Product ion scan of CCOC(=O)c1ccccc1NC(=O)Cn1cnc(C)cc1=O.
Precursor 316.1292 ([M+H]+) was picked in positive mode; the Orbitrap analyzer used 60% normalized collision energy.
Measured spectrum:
Product m/z | 42.0336 | 54.0335 | 55.0176 | 67.0175 | 79.0539 | 84.0441 | 95.0601 | 96.0441 | 106.0649 | 111.0550 | 120.0442 | 123.0551 | 132.0442 | 134.0598 | 141.0658 | 148.0391 | 150.0549 | 151.0501 | 187.0503 | 252.0775
INTENSITY | 10 | 2 | 100 | 6 | 3 | 67 | 9 | 3 | 24 | 16 | 3 | 35 | 27 | 5 | 23 | 3 | 3 | 14 | 6 | 4
label | C2H4N+ | - | C3H3O+ | - | C6H7+ | - | C5H7N2+ | - | C7H8N+ | C5H7N2O+ | C7H6NO+ | C6H7N2O+ | C8H6NO+ | C8H8NO+ | - | C8H6NO2+ | C8H8NO2+ | C7H7N2O2+ | - | C14H10N3O2+
